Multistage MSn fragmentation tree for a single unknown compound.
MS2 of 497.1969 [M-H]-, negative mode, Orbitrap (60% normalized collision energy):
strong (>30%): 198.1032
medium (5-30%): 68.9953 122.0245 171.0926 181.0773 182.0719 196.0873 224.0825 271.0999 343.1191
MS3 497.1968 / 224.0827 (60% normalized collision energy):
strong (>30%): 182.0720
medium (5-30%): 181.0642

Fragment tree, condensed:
C32H25N4O2-, minus C19H15NO gives C13H10N3O-
1. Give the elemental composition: C32H26N4O2
2. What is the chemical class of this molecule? Anilides
3. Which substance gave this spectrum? Conivaptan
4. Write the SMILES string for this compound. Cc1nc2c([nH]1)CCN(C(=O)c1ccc(NC(=O)c3ccccc3-c3ccccc3)cc1)c1ccccc1-2
